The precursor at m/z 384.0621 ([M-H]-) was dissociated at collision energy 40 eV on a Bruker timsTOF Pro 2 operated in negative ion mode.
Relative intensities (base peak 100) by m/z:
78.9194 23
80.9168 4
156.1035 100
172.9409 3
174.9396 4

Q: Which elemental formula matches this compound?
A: C17H21BrFNO3
Q: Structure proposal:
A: O=C(O)CCC1CCCN(C(=O)CCc2ccc(Br)cc2F)C1
